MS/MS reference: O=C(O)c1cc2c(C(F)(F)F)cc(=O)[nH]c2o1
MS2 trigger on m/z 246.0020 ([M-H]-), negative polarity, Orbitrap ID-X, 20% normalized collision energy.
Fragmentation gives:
154.0104:8 = C7H2F2NO-
159.0056:2
174.0167:5 = C7H3F3NO-
202.0114:47 = C8H3F3NO2-
246.0012:100 = C9H3F3NO4-
